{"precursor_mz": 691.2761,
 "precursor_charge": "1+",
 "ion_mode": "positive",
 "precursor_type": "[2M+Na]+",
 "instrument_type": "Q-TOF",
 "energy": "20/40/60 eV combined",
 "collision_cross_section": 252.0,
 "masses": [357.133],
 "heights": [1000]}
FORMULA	C19H18N4O2
